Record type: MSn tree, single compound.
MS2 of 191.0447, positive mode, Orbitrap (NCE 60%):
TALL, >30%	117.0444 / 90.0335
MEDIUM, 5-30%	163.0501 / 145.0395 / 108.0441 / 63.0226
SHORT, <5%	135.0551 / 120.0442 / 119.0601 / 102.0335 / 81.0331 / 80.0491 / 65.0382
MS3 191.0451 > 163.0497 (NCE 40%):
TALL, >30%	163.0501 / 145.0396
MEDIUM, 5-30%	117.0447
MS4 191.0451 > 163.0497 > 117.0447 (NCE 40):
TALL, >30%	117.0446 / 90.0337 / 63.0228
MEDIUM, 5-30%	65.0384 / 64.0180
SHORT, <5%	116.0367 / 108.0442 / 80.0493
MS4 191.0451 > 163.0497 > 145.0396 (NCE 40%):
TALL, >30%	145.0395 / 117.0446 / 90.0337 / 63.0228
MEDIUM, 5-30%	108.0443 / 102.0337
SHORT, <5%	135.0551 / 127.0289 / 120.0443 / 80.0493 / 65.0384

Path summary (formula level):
C9H7N2O3+ -(CO)-> C8H7N2O2+ -(CH2O2)-> C7H5N2+
C9H7N2O3+ -(CO)-> C8H7N2O2+ -(H2O)-> C8H5N2O+
Adduct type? [M+H]+. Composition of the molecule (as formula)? C9H6N2O3. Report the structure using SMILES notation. O=C(O)c1ccc2c(=O)[nH]ccc2n1.
